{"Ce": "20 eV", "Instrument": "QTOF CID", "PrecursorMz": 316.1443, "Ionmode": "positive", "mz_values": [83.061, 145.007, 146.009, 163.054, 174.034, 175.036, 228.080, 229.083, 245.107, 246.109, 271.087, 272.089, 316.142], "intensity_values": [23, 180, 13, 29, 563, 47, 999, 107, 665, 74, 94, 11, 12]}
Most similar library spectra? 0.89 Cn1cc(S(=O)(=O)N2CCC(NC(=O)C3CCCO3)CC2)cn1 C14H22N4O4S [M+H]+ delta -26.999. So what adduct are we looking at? [M+H]+. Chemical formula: C12H21N5O3S. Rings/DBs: 5. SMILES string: CCNC(=O)NC1CCN(S(=O)(=O)c2cnn(C)c2)CC1. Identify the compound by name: 3-ethyl-1-{1-[(1-methyl-1H-pyrazol-4-yl)sulfonyl]piperidin-4-yl}urea.
